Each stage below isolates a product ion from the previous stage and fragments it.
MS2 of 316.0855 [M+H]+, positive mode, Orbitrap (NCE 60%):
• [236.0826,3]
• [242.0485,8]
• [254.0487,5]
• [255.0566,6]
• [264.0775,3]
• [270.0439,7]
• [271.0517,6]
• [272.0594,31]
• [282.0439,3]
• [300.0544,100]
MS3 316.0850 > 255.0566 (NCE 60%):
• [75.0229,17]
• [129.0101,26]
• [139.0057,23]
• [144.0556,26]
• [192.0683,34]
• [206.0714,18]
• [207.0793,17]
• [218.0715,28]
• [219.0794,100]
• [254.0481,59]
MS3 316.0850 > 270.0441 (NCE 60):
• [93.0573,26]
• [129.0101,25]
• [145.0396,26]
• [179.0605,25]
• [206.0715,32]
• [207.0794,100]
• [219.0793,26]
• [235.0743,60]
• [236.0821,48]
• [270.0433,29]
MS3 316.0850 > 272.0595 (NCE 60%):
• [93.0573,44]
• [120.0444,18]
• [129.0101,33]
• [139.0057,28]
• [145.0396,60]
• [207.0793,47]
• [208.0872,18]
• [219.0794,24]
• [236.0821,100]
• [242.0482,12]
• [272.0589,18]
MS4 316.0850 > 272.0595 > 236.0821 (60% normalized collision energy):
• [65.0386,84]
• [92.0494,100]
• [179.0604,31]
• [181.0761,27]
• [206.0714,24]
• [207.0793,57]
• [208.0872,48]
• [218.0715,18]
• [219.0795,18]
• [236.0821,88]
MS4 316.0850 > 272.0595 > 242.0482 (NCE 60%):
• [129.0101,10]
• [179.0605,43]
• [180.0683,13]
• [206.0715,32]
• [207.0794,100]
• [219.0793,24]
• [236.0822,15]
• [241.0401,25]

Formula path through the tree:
C16H15ClN3O2+ -(C2H6O)-> C14H9ClN3O+
C16H15ClN3O2+ -(C2H4O)-> C14H11ClN3O+ -(ClH)-> C14H10N3O+
C16H15ClN3O2+ -(C2H4O)-> C14H11ClN3O+ -(CH2O)-> C13H9ClN3+
formula	C16H14ClN3O2
class	Diazanaphthalenes / Benzodiazines
name	Tyrphostin
smiles	COc1cc2ncnc(Nc3cccc(Cl)c3)c2cc1OC
